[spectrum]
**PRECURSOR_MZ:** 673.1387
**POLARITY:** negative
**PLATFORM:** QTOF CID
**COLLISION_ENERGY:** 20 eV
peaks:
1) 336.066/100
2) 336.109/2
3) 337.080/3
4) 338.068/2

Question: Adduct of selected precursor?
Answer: [2M-H]-
Question: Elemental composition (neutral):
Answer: C14H15N3O5S
